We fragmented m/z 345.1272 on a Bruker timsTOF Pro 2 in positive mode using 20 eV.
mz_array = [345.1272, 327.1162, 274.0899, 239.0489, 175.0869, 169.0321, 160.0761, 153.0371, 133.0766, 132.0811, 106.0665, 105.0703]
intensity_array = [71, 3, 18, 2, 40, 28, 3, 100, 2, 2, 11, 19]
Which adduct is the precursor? [M+H]+. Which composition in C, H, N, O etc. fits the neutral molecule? C18H20N2O3S. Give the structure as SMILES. Cc1ccc(S(=O)(=O)NC2CCN(c3ccccc3)C2=O)cc1C. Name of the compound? 3,4-dimethyl-N-(2-oxo-1-phenylpyrrolidin-3-yl)benzene-1-sulfonamide.
